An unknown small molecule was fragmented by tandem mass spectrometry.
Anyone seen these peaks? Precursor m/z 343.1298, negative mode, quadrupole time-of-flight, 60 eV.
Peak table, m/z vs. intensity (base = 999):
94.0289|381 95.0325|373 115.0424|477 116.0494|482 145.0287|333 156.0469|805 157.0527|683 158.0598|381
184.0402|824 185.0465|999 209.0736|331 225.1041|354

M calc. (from [M-H]-): 343.1298 + 1.0073 = 344.1371 Da
Elemental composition C18H20N2O5 (-0.4 ppm, RDBE 10), picked from 71 formulas within 10 ppm.
Peak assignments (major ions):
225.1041 C14H13N2O-, loss of C4H6O4
209.0736 C13H9N2O-, loss of C5H10O4
184.0402 C11H6NO2-, loss of C7H13NO3
158.0598 C10H8NO-, loss of C8H11NO4
156.0469 C10H6NO-, loss of C8H13NO4
116.0494 C8H6N-, loss of C10H13NO5
115.0424 C8H5N-, loss of C10H14NO5
94.0289 C5H4NO-, loss of C13H15NO4
Each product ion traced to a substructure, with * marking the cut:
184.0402 *C(=O)c1nc(C)oc1-c1ccccc1
158.0598 *c1nc(C)oc1-c1ccccc1
156.0469 *c1nc(C)oc1-c1ccccc1
Confirmed: COCC1(C(=O)O)CCCN1C(=O)c1nc(C)oc1-c1ccccc1 (C18H20N2O5).
